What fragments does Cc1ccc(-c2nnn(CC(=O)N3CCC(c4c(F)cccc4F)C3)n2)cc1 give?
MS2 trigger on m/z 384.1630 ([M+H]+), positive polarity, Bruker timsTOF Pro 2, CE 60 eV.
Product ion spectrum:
127.036 [100] [C7H5F2+], 139.036 [4] [C8H5F2+], 145.045 [3] [C10H6F+], 147.061 [3] [C10H8F+], 153.051 [3] [C9H7F2+], 164.044 [2] [C10H6F2+], 165.051 [2] [C10H7F2+], 167.067 [15] [C10H9F2+], 168.066 [3], 182.078 [5] [C10H10F2N+], 196.093 [13] [C11H12F2N+]
